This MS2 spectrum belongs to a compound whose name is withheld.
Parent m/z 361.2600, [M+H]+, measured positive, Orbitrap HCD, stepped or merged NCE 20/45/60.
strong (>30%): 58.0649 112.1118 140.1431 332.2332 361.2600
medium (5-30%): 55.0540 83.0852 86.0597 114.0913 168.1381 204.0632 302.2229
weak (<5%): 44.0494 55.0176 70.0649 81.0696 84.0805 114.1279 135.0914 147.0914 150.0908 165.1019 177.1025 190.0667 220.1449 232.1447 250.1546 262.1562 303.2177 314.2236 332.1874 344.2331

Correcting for [M+H]+, the parent compound comes out at 361.2600 - 1.0073 = 360.2527 Da.
Note: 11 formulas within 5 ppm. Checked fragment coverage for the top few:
C20H32N4O2 +0.5 ppm, 98%
C17H33FN4O3 -2.6 ppm, 87%
C18H37N2O3P -4.0 ppm, 86%
C13H29FN10O +4.8 ppm, 77%
Selected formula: C20H32N4O2 (error +0.5 ppm, RDBE 7).
Fragment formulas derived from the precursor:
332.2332 C19H30N3O2+, loss of CH3N
140.1431 C9H18N+, loss of C11H15N3O2
114.0913 C6H12NO+, loss of C14H21N3O
112.1118 C7H14N+, loss of C13H19N3O2
58.0649 C3H8N+, loss of C17H25N3O2
Portions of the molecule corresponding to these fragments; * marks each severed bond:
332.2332 *Cc1c(C2(*)CCOCC2)ncn1C(C)C(=O)N(C)C1CCCCC1
114.0913 *CNC1(*)CCOCC1
112.1118 *N(C)C1CCCCC1
Compound: CC(C(=O)N(C)C1CCCCC1)n1cnc2c1CCNC21CCOCC1; Formula: C20H32N4O2
